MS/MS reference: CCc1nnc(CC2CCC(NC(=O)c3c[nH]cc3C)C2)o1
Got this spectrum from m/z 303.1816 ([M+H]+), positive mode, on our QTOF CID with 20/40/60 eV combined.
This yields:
mz=80.0501; relInt=0.06; label=C5H6N+ / mz=108.0452; relInt=0.92; label=C6H6NO+ / mz=113.0717; relInt=0.07; label=C5H9N2O+ / mz=140.1189; relInt=0.03; label=C7H14N3+ / mz=179.1189; relInt=0.35; label=C10H15N2O+ / mz=196.1453; relInt=1.00; label=C10H18N3O+ / mz=222.1250; relInt=0.05; label=C11H16N3O2+ / mz=303.1824; relInt=0.06; label=C16H23N4O2+
